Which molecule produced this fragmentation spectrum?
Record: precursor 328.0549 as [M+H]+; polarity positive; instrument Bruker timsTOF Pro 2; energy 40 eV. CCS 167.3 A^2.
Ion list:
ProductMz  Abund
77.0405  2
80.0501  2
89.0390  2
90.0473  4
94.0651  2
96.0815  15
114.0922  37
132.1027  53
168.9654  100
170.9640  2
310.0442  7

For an [M+H]+ ion, the uncharged species has mass 328.0549 - 1.0073 = 327.0476 Da.
Allowing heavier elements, C14H18BrNO3 fits at +1.9 ppm (RDBE 6).
With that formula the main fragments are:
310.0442 C14H17BrNO2+, loss of water (H2O)
168.9654 C7H6Br+, loss of C7H13NO3
132.1027 C6H14NO2+, loss of C8H5BrO
114.0922 C6H12NO+, loss of C8H7BrO2
96.0815 C6H10N+, loss of C8H9BrO3
Bond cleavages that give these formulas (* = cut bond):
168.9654 *Cc1cccc(Br)c1
132.1027 *N1CC(CO)CC1CO
Matched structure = 1-[2,4-bis(hydroxymethyl)pyrrolidin-1-yl]-2-(3-bromophenyl)ethan-1-one, C14H18BrNO3, O=C(Cc1cccc(Br)c1)N1CC(CO)CC1CO
